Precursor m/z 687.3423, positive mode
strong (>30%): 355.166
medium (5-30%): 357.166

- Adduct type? [2M+Na]+
- Chemical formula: C15H28N2O4S
- MS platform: Bruker timsTOF Pro 2
- CE: 60 eV
- Collision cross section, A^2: 258.0
